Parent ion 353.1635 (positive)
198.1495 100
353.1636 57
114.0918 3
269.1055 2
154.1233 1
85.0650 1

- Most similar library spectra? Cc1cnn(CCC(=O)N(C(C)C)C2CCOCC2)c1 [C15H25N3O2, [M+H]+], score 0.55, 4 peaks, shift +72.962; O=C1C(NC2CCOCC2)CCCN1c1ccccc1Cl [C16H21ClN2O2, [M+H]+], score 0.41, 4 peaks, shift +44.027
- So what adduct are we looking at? [M+H]+
- Give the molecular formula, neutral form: C18H25ClN2O3
- Identify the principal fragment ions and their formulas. 198.1495 C11H20NO2+
- Notes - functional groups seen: amide; tertiary amine; benzene ring; aryl chloride
- Annotated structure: O=C(CN(CC1CCCO1)CC1CCCO1)Nc1ccccc1Cl
- Which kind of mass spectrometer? Bruker timsTOF Pro 2
- Which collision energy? 20 eV
- CCS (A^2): 186.0
